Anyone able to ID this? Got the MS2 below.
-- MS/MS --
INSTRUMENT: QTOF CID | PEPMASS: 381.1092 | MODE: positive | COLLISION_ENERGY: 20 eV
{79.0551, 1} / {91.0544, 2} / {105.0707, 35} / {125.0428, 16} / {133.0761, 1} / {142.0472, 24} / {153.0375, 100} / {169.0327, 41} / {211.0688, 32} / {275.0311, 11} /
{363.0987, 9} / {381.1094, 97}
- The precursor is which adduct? [M+H]+
- What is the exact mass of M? 380.1006
- Elemental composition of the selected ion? C18H19F2N2O3S+
- What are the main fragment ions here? 363.0987 C18H17F2N2O2S+; 211.0688 C10H9F2N2O+; 142.0472 C7H6F2N+
- Which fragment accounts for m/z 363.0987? C18H17F2N2O2S+
- Which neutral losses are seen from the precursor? H2O (water) to 363.0987
- Give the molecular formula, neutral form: C18H18F2N2O3S
- Rings/DBs: 10
- Which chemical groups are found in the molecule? lactam; sulfonamide; benzene ring; aryl fluoride
- Predicted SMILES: Cc1ccc(S(=O)(=O)NC2CCN(c3c(F)cccc3F)C2=O)c(C)c1
